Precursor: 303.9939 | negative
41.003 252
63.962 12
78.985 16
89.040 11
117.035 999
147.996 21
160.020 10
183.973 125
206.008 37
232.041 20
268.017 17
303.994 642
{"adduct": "[M-H]-", "candidate_formulas": "C15H9Cl2NO2 (+0.5 ppm), C9H6F3N5S2 (-1.6 ppm), C10H12Cl2F3NS (-2.6 ppm), C13H5ClFN3O3 (+2.7 ppm); 28 CHNOPSFCl formulas within 5 ppm", "formula": "C15H9Cl2NO2", "fragments": "117.035 C8H5O-", "groups": "aniline nitrogen, benzene ring, aryl chloride", "smiles": "O=c1cc(Nc2cc(Cl)cc(Cl)c2)c2ccccc2o1", "instrument": "Orbitrap ID-X, MSn scans merged into one pseudo-MS2", "collision_energy": "stepped or merged NCE 20/30/40/45/60"}
